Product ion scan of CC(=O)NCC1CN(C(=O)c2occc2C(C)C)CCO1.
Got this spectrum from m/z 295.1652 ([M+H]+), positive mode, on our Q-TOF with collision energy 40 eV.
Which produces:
77.039 (6, C6H5+), 79.055 (9, C6H7+), 81.071 (14, C6H9+), 91.055 (21, C7H7+), 93.071 (3, C7H9+), 95.050 (3, C6H7O+), 98.061 (2, C5H8NO+), 107.050 (3, C7H7O+), 109.029 (20, C6H5O2+), 109.066 (23, C7H9O+), 119.050 (12, C8H7O+), 137.060 (100, C8H9O2+), 143.082 (9, C6H11N2O2+), 180.102 (8, C10H14NO2+), 181.087 (3, C10H13O3+), 185.092 (2, C8H13N2O3+)
